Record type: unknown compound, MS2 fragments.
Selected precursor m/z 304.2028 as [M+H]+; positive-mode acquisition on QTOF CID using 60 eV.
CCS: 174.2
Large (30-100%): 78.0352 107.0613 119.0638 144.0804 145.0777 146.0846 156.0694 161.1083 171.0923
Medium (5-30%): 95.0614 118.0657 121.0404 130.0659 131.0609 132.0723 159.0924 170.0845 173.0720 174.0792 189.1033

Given [M+H]+, one obtains M = 304.2028 - 1.0073 = 303.1955 Da.
Within 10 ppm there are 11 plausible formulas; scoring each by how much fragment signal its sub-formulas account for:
C10H25N9S +0.5 ppm, 34%
C14H26FN3O3 -1.0 ppm, 21%
C17H25N3O2 +2.8 ppm, 84%
C10H22FN9O +7.9 ppm, 69%
C12H23F2N7 -9.2 ppm, 44%
Note: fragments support C17H25N3O2 best. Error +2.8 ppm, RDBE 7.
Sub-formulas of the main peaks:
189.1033 C11H13N2O+, loss of C6H13NO
171.0923 C11H11N2+, loss of C6H15NO2
161.1083 C10H13N2+, loss of C7H13NO2
156.0694 C10H8N2+, loss of C7H18NO2
146.0846 C9H10N2+, loss of C8H16NO2
145.0777 C9H9N2+, loss of C8H17NO2
144.0804 C10H10N+, loss of C7H16N2O2
107.0613 C6H7N2+, loss of C11H19NO2
78.0352 C5H4N+, loss of C12H22N2O2
Observed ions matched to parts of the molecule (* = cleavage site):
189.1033 *C(=O)C1CN(c2ccccn2)CC1C
161.1083 *C1CN(c2ccccn2)CC1C
146.0846 *C1CN(c2ccccn2)CC1*
145.0777 *C1CN(c2ccccn2)CC1*
Final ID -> CC1CN(c2ccccn2)CC1C(=O)NCC1(CO)CCC1 | C17H25N3O2
